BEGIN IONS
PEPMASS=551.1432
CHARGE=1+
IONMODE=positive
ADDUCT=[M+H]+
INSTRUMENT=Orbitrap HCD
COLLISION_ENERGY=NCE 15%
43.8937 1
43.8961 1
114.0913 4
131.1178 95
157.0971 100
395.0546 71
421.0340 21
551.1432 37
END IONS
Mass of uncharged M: 550.1369
Formula: C25H23FN8O2S2
Annotate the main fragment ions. 421.0340 C19H10FN6OS2+, 395.0546 C18H12FN6S2+, 157.0971 C7H13N2O2+, 131.1178 C6H15N2O+, 114.0913 C6H12NO+
Which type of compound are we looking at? Organoheterocyclic compounds > Diazines > Pyridazines and derivatives
Compound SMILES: O=C(NCCN1CCOCC1)Nc1nc2ccc(Sc3nnc4ccc(-c5ccc(F)cc5)nn34)cc2s1
